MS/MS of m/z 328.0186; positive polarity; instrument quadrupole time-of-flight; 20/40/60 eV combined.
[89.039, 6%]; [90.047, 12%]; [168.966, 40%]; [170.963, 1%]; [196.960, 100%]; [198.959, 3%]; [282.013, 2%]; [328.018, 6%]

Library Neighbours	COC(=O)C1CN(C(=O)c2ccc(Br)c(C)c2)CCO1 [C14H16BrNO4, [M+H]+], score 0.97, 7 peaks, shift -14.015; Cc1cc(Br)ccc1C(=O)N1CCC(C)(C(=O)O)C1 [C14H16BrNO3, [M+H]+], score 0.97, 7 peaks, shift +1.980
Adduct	[M+H]+
Formula	C13H14BrNO4
Smiles	Cc1cc(Br)ccc1C(=O)N1CCOC(C(=O)O)C1
Name	4-(4-bromo-2-methylbenzoyl)morpholine-2-carboxylic acid
